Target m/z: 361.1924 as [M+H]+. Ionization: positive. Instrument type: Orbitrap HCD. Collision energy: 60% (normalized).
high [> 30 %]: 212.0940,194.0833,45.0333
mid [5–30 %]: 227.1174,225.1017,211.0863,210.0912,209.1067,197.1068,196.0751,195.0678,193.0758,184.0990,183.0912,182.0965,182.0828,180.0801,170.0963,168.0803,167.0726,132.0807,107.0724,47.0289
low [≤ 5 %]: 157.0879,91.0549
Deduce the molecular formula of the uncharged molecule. C20H25FN2O3
Top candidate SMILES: CNc1ccc(C=Cc2ccc(OCCOCCOCCF)nc2)cc1
Proper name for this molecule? Flobetapir
